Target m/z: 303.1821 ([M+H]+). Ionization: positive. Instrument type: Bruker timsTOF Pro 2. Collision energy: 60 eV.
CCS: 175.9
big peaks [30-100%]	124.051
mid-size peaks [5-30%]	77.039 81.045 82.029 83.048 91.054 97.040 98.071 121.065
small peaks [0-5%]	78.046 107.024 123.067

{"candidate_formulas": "C16H22N4O2 (+1.8 ppm), C13H26ClF3N2 (+3.8 ppm), C15H27ClN2O2 (-4.2 ppm); 16 CHNOPSFCl formulas within 10 ppm", "formula": "C16H22N4O2", "smiles": "COc1cccc(CC(C)(C)NC(=O)c2cnn(C)c2N)c1"}
